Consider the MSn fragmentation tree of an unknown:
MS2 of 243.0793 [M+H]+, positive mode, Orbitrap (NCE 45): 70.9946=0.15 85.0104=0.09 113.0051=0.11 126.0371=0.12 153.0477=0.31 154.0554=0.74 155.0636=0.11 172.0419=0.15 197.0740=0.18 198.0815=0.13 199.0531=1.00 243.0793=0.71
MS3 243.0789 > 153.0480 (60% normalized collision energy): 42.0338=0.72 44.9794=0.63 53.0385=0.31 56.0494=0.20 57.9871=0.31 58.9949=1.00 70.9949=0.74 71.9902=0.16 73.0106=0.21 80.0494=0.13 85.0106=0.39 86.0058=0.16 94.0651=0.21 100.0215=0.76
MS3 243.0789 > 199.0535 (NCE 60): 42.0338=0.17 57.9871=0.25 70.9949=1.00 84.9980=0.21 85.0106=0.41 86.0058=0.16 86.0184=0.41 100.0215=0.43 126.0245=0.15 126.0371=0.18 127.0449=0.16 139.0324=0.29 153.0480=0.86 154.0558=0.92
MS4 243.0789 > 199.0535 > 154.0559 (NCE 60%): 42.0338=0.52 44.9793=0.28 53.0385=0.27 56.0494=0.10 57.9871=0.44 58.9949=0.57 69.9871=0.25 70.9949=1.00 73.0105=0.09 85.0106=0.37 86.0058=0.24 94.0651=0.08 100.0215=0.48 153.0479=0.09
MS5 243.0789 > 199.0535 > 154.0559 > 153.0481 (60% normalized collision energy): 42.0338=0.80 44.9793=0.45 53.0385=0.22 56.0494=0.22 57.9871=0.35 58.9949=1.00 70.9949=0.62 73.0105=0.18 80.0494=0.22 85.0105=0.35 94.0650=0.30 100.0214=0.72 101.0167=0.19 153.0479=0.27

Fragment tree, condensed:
C10H15N2O3S+ -(C3H6O3)-> C7H9N2S+
C10H15N2O3S+ -(C2H4O)-> C8H11N2O2S+ -(CHO2)-> C7H10N2S+ -(H)-> C7H9N2S+
{"formula": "C10H14N2O3S", "smiles": "Cc1nc(N2CCOCC2)sc1CC(=O)O"}
